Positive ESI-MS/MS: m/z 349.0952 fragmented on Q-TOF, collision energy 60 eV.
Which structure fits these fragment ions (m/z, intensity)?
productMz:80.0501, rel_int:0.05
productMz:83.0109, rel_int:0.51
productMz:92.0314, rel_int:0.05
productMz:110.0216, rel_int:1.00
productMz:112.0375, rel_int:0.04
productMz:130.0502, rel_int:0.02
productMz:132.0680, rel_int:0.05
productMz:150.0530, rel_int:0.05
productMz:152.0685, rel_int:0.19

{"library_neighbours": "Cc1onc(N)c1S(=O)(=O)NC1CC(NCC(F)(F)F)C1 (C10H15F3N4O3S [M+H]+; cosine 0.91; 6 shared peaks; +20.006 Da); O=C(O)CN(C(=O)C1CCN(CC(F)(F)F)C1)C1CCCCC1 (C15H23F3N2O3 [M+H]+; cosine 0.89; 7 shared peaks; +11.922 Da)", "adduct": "[M+H]+", "neutral_mass": "348.0868", "formula": "C13H15F3N4O2S", "fragments": "152.0685 C6H9F3N+; 110.0216 C3H3F3N+; 83.0109 C2H2F3+", "groups": "tertiary amine; aniline nitrogen; nitrile; sulfonamide; benzene ring; pyrrolidine; trifluoromethyl", "smiles": "N#Cc1cc(S(N)(=O)=O)ccc1NC1CCN(CC(F)(F)F)C1", "name": "3-cyano-4-{[1-(2,2,2-trifluoroethyl)pyrrolidin-3-yl]amino}benzene-1-sulfonamide"}
